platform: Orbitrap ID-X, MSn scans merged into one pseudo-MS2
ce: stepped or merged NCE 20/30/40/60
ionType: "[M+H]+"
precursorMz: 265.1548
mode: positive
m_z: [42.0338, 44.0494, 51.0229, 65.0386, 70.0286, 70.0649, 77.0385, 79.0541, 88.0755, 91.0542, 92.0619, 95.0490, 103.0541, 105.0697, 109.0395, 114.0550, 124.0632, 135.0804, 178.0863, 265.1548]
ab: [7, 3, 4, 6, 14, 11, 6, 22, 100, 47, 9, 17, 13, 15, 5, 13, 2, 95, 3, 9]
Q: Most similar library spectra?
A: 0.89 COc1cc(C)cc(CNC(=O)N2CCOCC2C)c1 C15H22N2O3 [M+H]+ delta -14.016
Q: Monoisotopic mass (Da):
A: 264.1474
Q: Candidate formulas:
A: C14H20N2O3 (+0.5 ppm), C12H22F2N2S (+1.3 ppm), C7H20N8OS (-2.1 ppm), C11H21FN2O4 (-3.8 ppm); 6 CHNOPSFCl formulas within 5 ppm
Q: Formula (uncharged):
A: C14H20N2O3
Q: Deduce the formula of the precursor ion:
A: C14H21N2O3+
Q: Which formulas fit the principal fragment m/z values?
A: 135.0804 C9H11O+, 114.0550 C5H8NO2+, 105.0697 C8H9+, 103.0541 C8H7+, 91.0542 C7H7+, 88.0755 C4H10NO+, 79.0541 C6H7+, 70.0286 C3H4NO+
Q: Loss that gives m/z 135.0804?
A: C5H10N2O2
Q: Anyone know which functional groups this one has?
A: methoxy; urea; benzene ring; morpholine
Q: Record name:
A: N-[(3-methoxy-5-methylphenyl)methyl]morpholine-4-carboxamide
Q: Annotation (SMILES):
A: c1(OC)cc(C)cc(CNC(=O)N2CCOCC2)c1
